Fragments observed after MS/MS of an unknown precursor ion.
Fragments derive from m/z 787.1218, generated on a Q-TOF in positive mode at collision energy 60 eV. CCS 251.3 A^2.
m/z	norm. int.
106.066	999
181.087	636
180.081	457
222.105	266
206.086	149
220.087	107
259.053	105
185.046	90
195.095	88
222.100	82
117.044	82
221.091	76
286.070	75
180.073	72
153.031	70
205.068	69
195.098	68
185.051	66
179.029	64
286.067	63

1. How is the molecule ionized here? [2M+H]+
2. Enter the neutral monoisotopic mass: 393.0565
3. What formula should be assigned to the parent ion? C30H31N10O8S4+
4. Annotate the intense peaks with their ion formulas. 106.066 C7H8N+
5. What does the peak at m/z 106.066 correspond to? C7H8N+
6. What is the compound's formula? C15H15N5O4S2
7. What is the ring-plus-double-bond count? 11
8. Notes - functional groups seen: sulfone; aniline nitrogen; sulfonamide; benzene ring
9. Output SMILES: CS(=O)(=O)Cc1ccccc1NS(=O)(=O)c1cccc(-n2cnnn2)c1
10. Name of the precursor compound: N-[2-(methanesulfonylmethyl)phenyl]-3-(1H-1,2,3,4-tetrazol-1-yl)benzene-1-sulfonamide
